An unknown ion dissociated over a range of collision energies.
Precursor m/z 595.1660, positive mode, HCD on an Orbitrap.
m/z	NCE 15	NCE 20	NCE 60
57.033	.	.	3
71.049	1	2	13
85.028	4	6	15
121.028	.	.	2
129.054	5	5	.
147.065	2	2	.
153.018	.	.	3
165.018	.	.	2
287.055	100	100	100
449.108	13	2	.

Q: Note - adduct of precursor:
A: [M+H]+
Q: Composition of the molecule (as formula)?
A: C27H30O15
Q: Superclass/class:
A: Flavonoids / Flavonoid glycosides
Q: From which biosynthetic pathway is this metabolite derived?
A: Shikimates and Phenylpropanoids > Flavonoids
Q: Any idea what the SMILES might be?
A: CC1OC(OCC2OC(Oc3c(-c4ccc(O)cc4)oc4cc(O)cc(O)c4c3=O)C(O)C(O)C2O)C(O)C(O)C1O
